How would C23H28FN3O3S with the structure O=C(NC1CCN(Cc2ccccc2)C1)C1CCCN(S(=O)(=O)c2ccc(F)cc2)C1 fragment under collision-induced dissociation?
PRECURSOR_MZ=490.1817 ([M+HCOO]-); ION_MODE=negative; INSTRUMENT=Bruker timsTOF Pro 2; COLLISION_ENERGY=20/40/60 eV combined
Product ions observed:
**big peaks [> 30 %]** 158.9925 [C6H4FO2S-], 444.1775 [C23H27FN3O3S-]
**mid-size peaks [5–30 %]** 95.0302 [C6H4F-], 174.0027 [C6H5FNO2S-], 242.0649, 257.1661 [C16H21N2O-]
**small peaks [≤ 5 %]** 490.1784
CCS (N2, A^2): 215.4
